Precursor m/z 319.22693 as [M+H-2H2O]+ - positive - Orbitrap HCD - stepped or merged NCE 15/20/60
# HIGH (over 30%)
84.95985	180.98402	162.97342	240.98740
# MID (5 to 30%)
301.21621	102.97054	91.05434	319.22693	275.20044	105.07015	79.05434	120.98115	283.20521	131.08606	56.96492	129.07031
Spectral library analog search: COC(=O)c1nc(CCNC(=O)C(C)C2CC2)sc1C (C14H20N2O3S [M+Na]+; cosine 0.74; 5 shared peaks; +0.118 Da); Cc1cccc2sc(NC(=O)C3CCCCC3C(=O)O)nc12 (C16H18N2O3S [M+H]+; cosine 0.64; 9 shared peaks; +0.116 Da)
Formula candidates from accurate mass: C16H30F4N4 (+0.3 ppm), C20H34O5 (+0.4 ppm), C14H27FN10 (+1.0 ppm), C21H35FOS (+4.3 ppm); 14 CHNOPSFCl formulas within 5 ppm
Write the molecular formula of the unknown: C20H34O5
Number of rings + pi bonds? 4
Structural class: Lipids and lipid-like molecules > Fatty Acyls > Eicosanoids
Translate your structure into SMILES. CCCCCC(O)C=CC1C(O)CC(O)C1CC=CCCCC(=O)O
So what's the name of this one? (Z)-7-[(1R,3R,5S)-3,5-dihydroxy-2-[(E,3S)-3-hydroxyoct-1-enyl]cyclopentyl]hept-5-enoic acid
Which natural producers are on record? Larix sibirica, Homo sapiens, Allium sativum and others
